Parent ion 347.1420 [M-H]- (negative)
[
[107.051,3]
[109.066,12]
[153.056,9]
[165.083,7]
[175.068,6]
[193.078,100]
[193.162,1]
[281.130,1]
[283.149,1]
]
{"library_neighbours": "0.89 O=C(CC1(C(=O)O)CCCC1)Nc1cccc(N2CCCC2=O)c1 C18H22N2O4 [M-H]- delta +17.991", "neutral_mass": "348.1485", "candidate_formulas": "C13H24F4N2O2S (-0.5 ppm), C18H21FN2O4 (+2.1 ppm), C13H22ClFN6O2 (+4.6 ppm), C13H24N4O5S (+7.3 ppm); 69 CHNOPSFCl formulas within 10 ppm", "formula": "C18H21FN2O4", "fragments": "193.078 C10H10FN2O-; 175.068 C10H8FN2-; 165.083 C9H10FN2-; 153.056 C8H9O3-; 109.066 C7H9O-", "groups": "carboxylic acid; amide; lactam; benzene ring; aryl fluoride", "smiles": "O=C(CC1(C(=O)O)CCCC1)Nc1cc(N2CCCC2=O)ccc1F", "instrument": "Bruker timsTOF Pro 2", "collision_energy": "40 eV", "ccs": "187.8"}
